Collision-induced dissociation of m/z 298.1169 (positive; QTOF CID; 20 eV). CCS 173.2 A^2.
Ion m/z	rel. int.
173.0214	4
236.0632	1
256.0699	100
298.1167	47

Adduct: [M+H]+
Neutral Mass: 297.1089
Formula: C14H14F3N3O
Precursor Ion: C14H15F3N3O+
Smiles: c1cc(C(=O)Nc2cnn(C(C)C)c2)cc(C(F)(F)F)c1
Name: N-[1-(propan-2-yl)-1H-pyrazol-4-yl]-3-(trifluoromethyl)benzamide
